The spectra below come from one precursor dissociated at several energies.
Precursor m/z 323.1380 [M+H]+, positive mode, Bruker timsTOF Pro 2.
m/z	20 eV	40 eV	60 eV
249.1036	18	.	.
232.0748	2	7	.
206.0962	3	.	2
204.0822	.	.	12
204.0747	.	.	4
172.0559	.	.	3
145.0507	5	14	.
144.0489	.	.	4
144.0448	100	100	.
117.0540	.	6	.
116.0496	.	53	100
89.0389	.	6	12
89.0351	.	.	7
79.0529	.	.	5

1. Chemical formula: C19H18N2O3
2. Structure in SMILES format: CCOC(=O)C(NC(=O)c1cccc2cc[nH]c12)c1ccccc1
